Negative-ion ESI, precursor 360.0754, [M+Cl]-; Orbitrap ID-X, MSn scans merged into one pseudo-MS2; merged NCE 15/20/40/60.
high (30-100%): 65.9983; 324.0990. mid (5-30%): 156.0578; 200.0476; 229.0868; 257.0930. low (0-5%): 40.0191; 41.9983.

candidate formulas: C17H15N3O4 (-0.8 ppm), C10H21ClN5O3P (-3.2 ppm), C11H24N3O2PS2 (+3.8 ppm); 29 CHNOPSFCl formulas within 5 ppm
formula: C17H15N3O4
fragments: 324.0990 C17H14N3O4-; 257.0930 C14H13N2O3-; 65.9983 C3NO-; 40.0191 C2H2N-
diagnostic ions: 41.9983 = cyanate
smiles: CCOC(=O)c1ccc(-c2ccc(C=NNC(=O)CC#N)o2)cc1
